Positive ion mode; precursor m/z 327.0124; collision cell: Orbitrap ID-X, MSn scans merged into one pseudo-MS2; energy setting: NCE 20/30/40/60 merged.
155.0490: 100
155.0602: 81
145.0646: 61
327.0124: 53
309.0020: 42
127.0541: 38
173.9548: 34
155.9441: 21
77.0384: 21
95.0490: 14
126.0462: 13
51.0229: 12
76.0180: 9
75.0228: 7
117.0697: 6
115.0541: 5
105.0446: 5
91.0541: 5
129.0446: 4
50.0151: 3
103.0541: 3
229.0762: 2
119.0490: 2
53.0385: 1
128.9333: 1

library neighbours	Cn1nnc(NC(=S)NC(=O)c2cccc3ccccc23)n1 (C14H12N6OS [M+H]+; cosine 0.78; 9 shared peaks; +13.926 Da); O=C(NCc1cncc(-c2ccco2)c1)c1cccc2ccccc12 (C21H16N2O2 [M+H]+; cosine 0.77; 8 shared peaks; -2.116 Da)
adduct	[M+H]+
formula	C16H11BrN2O
precursor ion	C16H12BrN2O+
fragments	309.0020 C16H10BrN2+, 155.0490 C11H7O+, 127.0541 C10H7+
smiles	c1nc(NC(=O)c2ccc3ccccc3c2)ccc1Br
name	N-(5-bromopyridin-2-yl)naphthalene-2-carboxamide
